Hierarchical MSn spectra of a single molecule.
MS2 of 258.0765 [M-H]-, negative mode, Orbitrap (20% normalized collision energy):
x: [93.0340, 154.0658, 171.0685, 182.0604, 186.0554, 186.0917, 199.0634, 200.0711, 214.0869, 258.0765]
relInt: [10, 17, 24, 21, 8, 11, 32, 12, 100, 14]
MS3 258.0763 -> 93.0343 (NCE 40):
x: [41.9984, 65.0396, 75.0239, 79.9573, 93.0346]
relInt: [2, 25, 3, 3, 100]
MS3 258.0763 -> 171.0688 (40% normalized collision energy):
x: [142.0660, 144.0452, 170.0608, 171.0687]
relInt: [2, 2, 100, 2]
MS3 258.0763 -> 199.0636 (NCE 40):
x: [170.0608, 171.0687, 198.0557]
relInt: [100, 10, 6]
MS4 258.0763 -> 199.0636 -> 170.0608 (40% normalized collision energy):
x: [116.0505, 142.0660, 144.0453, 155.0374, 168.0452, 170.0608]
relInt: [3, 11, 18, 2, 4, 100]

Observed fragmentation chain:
C14H12NO4- -(C3H3O3)-> C11H9NO-
C14H12NO4- -(C2H3O2)-> C12H9NO2- -(CHO)-> C11H8NO-
Question: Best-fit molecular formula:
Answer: C14H13NO4
Question: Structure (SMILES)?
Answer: c1c(C)ccc(OC)c1-n1cc(C(=O)O)ccc1=O
Question: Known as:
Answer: 1-(2-methoxy-5-methylphenyl)-6-oxo-1,6-dihydropyridine-3-carboxylic acid
